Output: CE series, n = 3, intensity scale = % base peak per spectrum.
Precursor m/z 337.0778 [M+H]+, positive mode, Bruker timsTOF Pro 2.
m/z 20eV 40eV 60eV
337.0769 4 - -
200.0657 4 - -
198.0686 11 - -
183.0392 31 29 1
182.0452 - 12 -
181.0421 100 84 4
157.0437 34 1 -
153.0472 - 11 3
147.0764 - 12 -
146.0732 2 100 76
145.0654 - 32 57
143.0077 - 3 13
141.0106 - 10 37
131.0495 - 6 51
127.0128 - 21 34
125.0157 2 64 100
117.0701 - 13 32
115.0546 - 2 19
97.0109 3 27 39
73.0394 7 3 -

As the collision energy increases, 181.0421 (C10H10ClO+) gives way to 125.0157 (C7H6Cl+) as the dominant ion.
1. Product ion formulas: 198.0686 C10H13ClNO+, 181.0421 C10H10ClO+, 157.0437 C6H9N2OS+, 153.0472 C9H10Cl+, 145.0654 C10H9O+, 141.0106 C7H6ClO+, 131.0495 C9H7O+, 125.0157 C7H6Cl+
2. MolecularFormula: C16H17ClN2O2S
3. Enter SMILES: O=C(NCc1ccsc1)NC1CCCOc2cc(Cl)ccc21
